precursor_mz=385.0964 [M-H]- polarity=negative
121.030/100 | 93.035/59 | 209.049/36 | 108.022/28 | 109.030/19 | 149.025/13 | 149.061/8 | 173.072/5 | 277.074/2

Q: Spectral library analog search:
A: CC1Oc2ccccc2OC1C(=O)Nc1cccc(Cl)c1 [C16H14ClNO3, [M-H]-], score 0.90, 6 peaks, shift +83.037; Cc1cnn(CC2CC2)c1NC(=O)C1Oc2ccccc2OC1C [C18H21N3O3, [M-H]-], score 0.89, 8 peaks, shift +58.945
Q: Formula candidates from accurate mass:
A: C12H19N8O3PS (-0.4 ppm), C20H19ClN2O4 (+0.9 ppm), C9H17F6N6O2P (-4.7 ppm), C14H17F2N6O3P (-8.0 ppm); 169 CHNOPSFCl formulas within 10 ppm
Q: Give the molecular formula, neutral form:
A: C20H19ClN2O4
Q: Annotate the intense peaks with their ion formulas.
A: 209.049 C10H10ClN2O-, 149.025 C8H5O3-, 121.030 C7H5O2-, 109.030 C6H5O2-, 93.035 C6H5O-
Q: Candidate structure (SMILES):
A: CC1Oc2ccccc2OC1C(=O)Nc1ccc(N2CCCC2=O)c(Cl)c1
Q: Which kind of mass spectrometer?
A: Bruker timsTOF Pro 2
Q: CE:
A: 40 eV
Q: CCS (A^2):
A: 200.1
